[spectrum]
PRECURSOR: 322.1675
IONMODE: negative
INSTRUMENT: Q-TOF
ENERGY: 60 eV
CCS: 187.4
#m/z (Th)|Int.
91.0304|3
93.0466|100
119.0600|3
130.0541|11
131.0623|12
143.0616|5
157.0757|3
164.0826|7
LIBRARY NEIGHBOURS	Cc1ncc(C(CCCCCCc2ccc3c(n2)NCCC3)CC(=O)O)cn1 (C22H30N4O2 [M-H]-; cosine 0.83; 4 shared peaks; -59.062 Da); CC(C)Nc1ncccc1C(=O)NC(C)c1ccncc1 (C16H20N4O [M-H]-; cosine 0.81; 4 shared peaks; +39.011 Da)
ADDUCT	[M-H]-
FORMULA	C18H21N5O
FRAGMENTS	164.0826 C8H10N3O-, 157.0757 C10H9N2-, 143.0616 C9H7N2-, 131.0623 C8H7N2-, 130.0541 C8H6N2-, 119.0600 C7H7N2-, 93.0466 C5H5N2-
RDBE	11
NAME	6-{[3-(1H-1,3-benzodiazol-2-yl)propyl]amino}-N-ethylpyridine-3-carboxamide
SMILES	CCNC(=O)c1ccc(NCCCc2nc3ccccc3[nH]2)nc1
